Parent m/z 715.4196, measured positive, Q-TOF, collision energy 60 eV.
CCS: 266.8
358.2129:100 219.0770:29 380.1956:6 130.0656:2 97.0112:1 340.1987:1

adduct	[2M+H]+
neutral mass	357.2052
formula	C20H27N3O3
smiles	CC(=O)Nc1cc(NC(C)=O)cc(C(=O)N2CCC3CCCCC3C2)c1
